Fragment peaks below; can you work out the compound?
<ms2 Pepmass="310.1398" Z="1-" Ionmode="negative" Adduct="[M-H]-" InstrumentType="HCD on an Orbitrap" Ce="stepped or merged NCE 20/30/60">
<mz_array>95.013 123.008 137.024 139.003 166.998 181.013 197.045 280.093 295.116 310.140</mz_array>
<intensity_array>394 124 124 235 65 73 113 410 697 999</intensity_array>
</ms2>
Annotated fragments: 295.116 C13H17N3O5-; 280.093 C12H14N3O5-; 197.045 C9H9O5-; 137.024 C7H5O3-. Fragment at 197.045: C9H9O5-. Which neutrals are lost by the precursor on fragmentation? CH3 (a methyl radical) to 295.116. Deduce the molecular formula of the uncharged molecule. C14H21N3O5. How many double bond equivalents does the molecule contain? 6. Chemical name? Leonurine. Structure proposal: COc1cc(C(=O)OCCCCN=C(N)N)cc(OC)c1O. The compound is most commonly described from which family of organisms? Lamiaceae.
